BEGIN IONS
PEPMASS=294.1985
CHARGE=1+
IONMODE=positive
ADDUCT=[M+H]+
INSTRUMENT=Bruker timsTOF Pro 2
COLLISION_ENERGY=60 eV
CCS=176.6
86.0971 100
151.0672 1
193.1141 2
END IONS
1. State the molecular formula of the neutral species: C16H24FN3O
2. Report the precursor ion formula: C16H25FN3O+
3. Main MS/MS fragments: 86.0971 C5H12N+
4. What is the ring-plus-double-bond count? 6
5. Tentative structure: N(CC)(CC)CC(=O)Nc1cc(F)cc(N2CCCC2)c1
6. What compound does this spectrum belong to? 2-(diethylamino)-N-[3-fluoro-5-(pyrrolidin-1-yl)phenyl]acetamide
